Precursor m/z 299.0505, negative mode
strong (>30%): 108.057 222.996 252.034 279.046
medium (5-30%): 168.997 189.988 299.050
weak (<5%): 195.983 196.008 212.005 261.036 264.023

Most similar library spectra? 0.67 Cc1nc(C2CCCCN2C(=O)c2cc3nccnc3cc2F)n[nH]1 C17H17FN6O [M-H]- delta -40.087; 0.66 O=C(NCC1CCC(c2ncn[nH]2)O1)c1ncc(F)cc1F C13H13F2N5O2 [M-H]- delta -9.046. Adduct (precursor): [M-H]-. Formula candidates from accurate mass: C10H15F3N2OS2 (0.0 ppm), C12H11ClF2N4O (-3.9 ppm), C14H14ClFO4 (+4.4 ppm), C18H8F4 (+5.2 ppm); 64 CHNOPSFCl formulas within 10 ppm. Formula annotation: C12H11ClF2N4O. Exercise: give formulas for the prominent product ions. 279.046 C12H9ClFN4O-; 252.034 C11H8ClFN3O-; 189.988 C7H3ClF2NO-; 108.057 C5H6N3-. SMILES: CC(C)(NC(=O)c1cc(F)c(Cl)cc1F)c1nnc[nH]1. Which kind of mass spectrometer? Bruker timsTOF Pro 2. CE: 20 eV. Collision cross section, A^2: 165.4.
